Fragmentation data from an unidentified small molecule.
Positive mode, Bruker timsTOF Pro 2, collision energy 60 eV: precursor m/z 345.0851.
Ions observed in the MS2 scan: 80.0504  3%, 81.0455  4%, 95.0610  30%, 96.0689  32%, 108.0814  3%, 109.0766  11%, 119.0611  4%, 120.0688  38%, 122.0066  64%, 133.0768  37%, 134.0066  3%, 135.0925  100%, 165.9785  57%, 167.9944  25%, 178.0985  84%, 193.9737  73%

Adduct [M+H]+ -> M = 345.0851 - 1.0073 = 344.0778 Da
Formula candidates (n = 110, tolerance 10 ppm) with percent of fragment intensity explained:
C13H17FN4O2S2 +0.4 ppm, 100%
C14H21N2O2PS2 -1.1 ppm, 100%
C9H13F4N6O2P +1.3 ppm, 89%
C10H15F3N4O4S +3.5 ppm, 100%
C16H16N4OS2 +3.7 ppm, 100%
Rather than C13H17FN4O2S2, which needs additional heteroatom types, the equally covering C16H16N4OS2 is selected (+3.7 ppm, RDBE 11).
Interpretation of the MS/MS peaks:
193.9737 C8H4NOS2+, loss of C8H13N3
178.0985 C9H12N3O+, loss of C7H5NS2
165.9785 C7H4NS2+, loss of C9H13N3O
135.0925 C8H11N2+, loss of C8H6N2OS2
133.0768 C8H9N2+, loss of C8H8N2OS2
120.0688 C7H8N2+, loss of C9H9N2OS2
96.0689 C5H8N2+, loss of C11H9N2OS2
Candidate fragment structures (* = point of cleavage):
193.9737 *C(=O)c1csc(-c2ccsc2)n1
178.0985 *C(=O)NC1CCc2nc(C)cn2C1
165.9785 *c1csc(-c2ccsc2)n1
135.0925 *C1CCc2nc(C)cn2C1
Best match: N-{2-methyl-5H,6H,7H,8H-imidazo[1,2-a]pyridin-6-yl}-2-(thiophen-3-yl)-1,3-thiazole-4-carboxamide (C16H16N4OS2), SMILES c12nc(C)cn1CC(NC(=O)c1csc(-c3ccsc3)n1)CC2
